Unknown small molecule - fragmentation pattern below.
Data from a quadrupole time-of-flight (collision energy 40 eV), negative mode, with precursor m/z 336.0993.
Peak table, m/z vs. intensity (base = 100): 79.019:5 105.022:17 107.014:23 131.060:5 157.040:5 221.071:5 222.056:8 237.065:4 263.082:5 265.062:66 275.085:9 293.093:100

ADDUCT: [M-H]-
NEUTRAL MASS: 337.1063
PRECURSOR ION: C18H14N3O4-
FRAGMENTS: 293.093 C17H13N2O3-; 222.056 C14H8NO2-; 107.014 C6H3O2-; 105.022 C6H3NO-; 79.019 C5H3O-
NEUTRAL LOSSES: CHNO (isocyanic acid) to 293.093
FORMULA: C18H15N3O4
RDBE: 13
SMILES: Cc1cc(-c2nnco2)ccc1NC(=O)c1ccc2c(c1)OCCO2
